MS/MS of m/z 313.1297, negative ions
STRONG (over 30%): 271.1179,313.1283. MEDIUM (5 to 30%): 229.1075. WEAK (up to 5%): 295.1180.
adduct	[M-H]-
formula	C16H18N4O3
neutral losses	C2H2O (ketene) to 271.1179
smiles	CC(=O)Nc1ccc(Oc2ccc(NC(C)=O)c(N)c2)cc1N
instrument	Orbitrap ID-X
collision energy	20% (normalized)
